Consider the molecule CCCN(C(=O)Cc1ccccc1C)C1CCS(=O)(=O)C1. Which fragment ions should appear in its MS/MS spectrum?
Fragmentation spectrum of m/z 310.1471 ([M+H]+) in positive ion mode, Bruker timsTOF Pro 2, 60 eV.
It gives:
m/z 105.070 [1.00], 77.038 [0.27], 79.054 [0.23], 103.054 [0.18], 98.097 [0.03].
